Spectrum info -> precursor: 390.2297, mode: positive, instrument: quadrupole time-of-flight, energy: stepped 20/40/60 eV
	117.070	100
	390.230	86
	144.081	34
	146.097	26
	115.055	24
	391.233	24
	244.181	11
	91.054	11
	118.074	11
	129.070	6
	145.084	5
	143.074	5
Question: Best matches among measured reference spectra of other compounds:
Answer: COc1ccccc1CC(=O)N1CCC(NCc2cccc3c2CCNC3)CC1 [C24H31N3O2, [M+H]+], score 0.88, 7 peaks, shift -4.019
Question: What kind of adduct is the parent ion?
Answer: [M+H]+
Question: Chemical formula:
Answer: C23H27N5O
Question: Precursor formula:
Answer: C23H28N5O+
Question: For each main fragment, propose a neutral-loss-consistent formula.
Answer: 244.181 C15H22N3+, 146.097 C10H12N+, 144.081 C10H10N+, 117.070 C9H9+, 115.055 C9H7+
Question: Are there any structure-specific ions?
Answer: 91.054 = benzyl/tropylium
Question: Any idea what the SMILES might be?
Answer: O=c1[nH]c(CN2CCN(Cc3cccc4c3CCNC4)CC2)nc2ccccc12
